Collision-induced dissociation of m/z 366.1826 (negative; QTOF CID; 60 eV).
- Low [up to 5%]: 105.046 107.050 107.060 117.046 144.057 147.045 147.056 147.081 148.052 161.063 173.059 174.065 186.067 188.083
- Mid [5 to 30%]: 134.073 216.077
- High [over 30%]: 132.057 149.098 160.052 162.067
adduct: [M-H]-
neutral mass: 367.1896
precursor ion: C21H24N3O3-
fragments: 216.077 C11H10N3O2-; 162.067 C8H8N3O-; 160.052 C8H6N3O-; 149.098 C10H13O-; 132.057 C7H6N3-
formula: C21H25N3O3
rdbe: 11
groups: amide, lactam, benzene ring, pyridine
smiles: Cc1ccc(C(C)C)c(OC(C)C(=O)N2CC(=O)Nc3c(C)ccnc32)c1
name: 8-methyl-4-{2-[5-methyl-2-(propan-2-yl)phenoxy]propanoyl}-1H,2H,3H,4H-pyrido[2,3-b]pyrazin-2-one
